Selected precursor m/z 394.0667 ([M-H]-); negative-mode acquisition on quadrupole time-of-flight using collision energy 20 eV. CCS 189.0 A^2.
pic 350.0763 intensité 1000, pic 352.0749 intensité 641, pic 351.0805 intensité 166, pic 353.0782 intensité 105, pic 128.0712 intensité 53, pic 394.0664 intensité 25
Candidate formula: C18H22BrNO4
What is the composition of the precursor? C18H21BrNO4-
Which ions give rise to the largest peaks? 350.0763 C17H21BrNO2-; 128.0712 C6H10NO2-
Ring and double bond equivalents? 8
Functional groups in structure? carboxylic acid; amide; benzene ring; aryl bromide
Molecular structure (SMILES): N(C(=O)C1(C(=O)O)CCOCC1)C1CCCCc2cc(Br)ccc21
